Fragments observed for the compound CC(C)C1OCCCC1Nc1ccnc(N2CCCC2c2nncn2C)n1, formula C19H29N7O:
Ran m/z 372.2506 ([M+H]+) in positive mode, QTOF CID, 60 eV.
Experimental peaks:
large: [163.099 [C8H11N4+]]
medium: [289.203 [C16H25N4O+], 148.077, 165.114 [C8H13N4+], 127.112 [C8H15O+], 146.071 [C8H8N3+], 271.192 [C16H23N4+], 161.083 [C8H9N4+]]
small: [233.140 [C12H17N4O+], 162.089, 94.040 [C4H4N3+], 71.049 [C4H7O+], 215.129 [C12H15N4+], 203.132, 85.065 [C5H9O+], 123.067 [C5H7N4+]]
CCS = 196.7
